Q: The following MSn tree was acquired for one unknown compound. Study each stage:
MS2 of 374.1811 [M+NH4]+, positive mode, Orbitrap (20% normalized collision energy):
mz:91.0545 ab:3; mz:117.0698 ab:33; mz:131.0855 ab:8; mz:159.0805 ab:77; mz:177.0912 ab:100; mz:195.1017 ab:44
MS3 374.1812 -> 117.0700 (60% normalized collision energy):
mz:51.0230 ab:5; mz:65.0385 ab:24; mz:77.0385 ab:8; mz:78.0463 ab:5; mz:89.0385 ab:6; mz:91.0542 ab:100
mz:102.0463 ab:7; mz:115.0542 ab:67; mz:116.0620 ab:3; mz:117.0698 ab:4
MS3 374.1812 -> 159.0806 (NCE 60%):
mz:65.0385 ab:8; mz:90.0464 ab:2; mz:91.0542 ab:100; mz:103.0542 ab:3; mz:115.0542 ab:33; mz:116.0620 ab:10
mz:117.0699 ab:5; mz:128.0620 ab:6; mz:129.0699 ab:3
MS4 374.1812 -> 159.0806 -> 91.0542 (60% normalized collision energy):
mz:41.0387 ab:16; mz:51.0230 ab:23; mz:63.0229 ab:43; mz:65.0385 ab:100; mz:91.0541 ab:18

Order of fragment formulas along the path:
C17H28NO8+ -(C8H19NO8)-> C9H9+
C17H28NO8+ -(C6H17NO7)-> C11H11O+ -(C4H4O)-> C7H7+
Formula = C17H24O8
Smiles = O=C(O)CC(CCc1ccccc1)OC1OC(CO)C(O)C(O)C1O
Main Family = Lamiaceae
